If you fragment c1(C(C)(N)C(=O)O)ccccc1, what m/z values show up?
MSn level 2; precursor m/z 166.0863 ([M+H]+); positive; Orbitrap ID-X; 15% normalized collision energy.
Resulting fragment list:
103.054 47% C8H7+,
121.065 12% C8H9O+,
131.049 15% C9H7O+,
149.060 100% C9H9O2+,
166.086 2% C9H12NO2+
